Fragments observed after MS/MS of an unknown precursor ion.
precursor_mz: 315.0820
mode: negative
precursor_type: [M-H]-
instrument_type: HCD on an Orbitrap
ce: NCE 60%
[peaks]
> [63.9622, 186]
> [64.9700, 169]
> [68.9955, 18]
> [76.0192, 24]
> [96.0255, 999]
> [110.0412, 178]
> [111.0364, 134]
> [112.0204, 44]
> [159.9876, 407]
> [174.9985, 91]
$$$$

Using [M-H]-, the arithmetic 315.0820 + 1.0073 gives 316.0893 Da for M.
Formula: C13H17FN2O4S, -0.1 ppm, RDBE 6 (one of 29 candidates at 5 ppm).
Explaining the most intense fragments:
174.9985 C5H4FN2O2S-, loss of C8H12O2
159.9876 C5H3FNO2S-, loss of C8H13NO2
96.0255 C5H3FN-, loss of C8H13NO4S
64.9700 HO2S-, loss of C13H15FN2O2
63.9622 O2S-, loss of C13H16FN2O2
The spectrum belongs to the C13H17FN2O4S compound CCC1(C(=O)O)CCN(S(=O)(=O)c2cncc(F)c2)CC1.
